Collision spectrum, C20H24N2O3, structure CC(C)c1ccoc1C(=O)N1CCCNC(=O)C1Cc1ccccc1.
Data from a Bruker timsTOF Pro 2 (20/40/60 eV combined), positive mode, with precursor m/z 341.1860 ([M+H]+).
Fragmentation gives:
strong (>30%): 313.192 [C19H25N2O2+] 194.118 [C11H16NO2+] 137.060 [C8H9O2+]
medium (5-30%): 341.187 [C20H25N2O3+] 134.097 [C9H12N+] 109.065 [C7H9O+] 109.029 105.070 [C8H9+] 91.055 [C7H7+] 81.070 [C6H9+] 79.055 [C6H7+]
weak (<5%): 203.118 [C12H15N2O+] 166.087 [C9H12NO2+] 160.113 [C11H14N+] 119.050 [C8H7O+] 77.039 [C6H5+]
CCS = 180.2
